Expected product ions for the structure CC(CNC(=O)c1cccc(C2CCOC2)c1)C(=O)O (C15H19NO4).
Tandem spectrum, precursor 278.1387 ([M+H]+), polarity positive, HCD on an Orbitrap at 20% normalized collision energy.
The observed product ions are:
86.060 (7, C4H8NO+), 175.075 (100, C11H11O2+), 260.128 (27, C15H18NO3+), 278.139 (2, C15H20NO4+)
